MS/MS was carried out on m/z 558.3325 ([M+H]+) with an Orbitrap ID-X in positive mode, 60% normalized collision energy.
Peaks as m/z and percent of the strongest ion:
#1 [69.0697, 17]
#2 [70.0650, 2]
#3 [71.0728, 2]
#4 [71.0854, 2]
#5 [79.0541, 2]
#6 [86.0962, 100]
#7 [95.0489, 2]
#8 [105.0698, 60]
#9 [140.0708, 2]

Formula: C34H43N3O4
Groups: amide; benzene ring
Smiles: Cc1cc(CCCC(CC(=O)NO)C(=O)NC(C(=O)NC(C)c2ccccc2)C(C)(C)C)ccc1-c1ccccc1
